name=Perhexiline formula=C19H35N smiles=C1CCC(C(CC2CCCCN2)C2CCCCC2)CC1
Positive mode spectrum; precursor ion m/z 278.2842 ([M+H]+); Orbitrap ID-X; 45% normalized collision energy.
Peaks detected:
55.0540 67% (C4H7+) | 67.0539 39% (C5H7+) | 69.0696 25% (C5H9+) | 72.0804 2% (C4H10N+) | 81.0696 60% (C6H9+) | 83.0852 100% (C6H11+) | 95.0852 93% (C7H11+) | 97.1009 44% (C7H13+)
100.1120 2% (C6H14N+) | 109.1009 56% (C8H13+) | 111.1164 3% (C8H15+) | 121.1007 2% (C9H13+) | 123.1166 18% (C9H15+) | 135.1169 2% (C10H15+) | 137.1323 4% (C10H17+) | 182.1904 25% (C12H24N+)
196.2060 22% (C13H26N+) | 278.2849 39% (C19H36N+)
